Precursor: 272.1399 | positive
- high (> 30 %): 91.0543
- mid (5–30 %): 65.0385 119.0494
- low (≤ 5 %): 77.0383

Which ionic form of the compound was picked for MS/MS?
[M+H]+
Formulas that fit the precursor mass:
C8H17N9S (-0.5 ppm), C15H17N3O2 (+2.0 ppm), C13H22NO3P (-4.1 ppm), C7H21N5O4S (+4.4 ppm); 18 CHNOPSFCl formulas within 10 ppm
What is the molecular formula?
C15H17N3O2
Present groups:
amide; benzene ring; piperidine
Inferred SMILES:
Cc1ccc(C(=O)N2CCCCC2c2ncon2)cc1
Instrument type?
Bruker timsTOF Pro 2
Collision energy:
60 eV
Collision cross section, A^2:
159.3
